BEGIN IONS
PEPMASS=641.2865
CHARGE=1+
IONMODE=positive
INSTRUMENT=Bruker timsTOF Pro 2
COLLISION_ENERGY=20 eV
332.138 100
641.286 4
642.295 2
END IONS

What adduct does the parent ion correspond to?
[2M+Na]+
Monoisotopic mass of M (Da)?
309.1477
What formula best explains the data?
C18H19N3O2
